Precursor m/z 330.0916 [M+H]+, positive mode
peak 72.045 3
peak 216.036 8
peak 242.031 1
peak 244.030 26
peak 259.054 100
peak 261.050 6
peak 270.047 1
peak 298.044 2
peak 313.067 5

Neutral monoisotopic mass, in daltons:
329.0834
Chemical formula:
C16H15N3O3S
Formula, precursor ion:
C16H16N3O3S+
Fragment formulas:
313.067 C16H13N2O3S+; 259.054 C13H11N2O2S+; 244.030 C12H8N2O2S+; 216.036 C11H8N2OS+
SMILES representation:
COc1ccc(-c2cc3ncn(CCC(N)=O)c(=O)c3s2)cc1
MS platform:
Bruker timsTOF Pro 2
CE:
40 eV
CCS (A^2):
178.8
